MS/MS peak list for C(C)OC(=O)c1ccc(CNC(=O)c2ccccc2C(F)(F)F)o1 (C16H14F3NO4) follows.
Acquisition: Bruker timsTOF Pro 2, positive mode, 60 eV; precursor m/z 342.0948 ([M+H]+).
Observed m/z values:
79.018   999 | 145.026   919 | 125.024   730 | 97.029   586 | 173.022   417 | 69.034   163 | 96.081   78 | 99.024   57 | 84.081   56 | 140.108   47 | 71.030   47 | 81.034   46 | 152.030   41 | 95.029   30 | 95.013   24 | 130.029   21
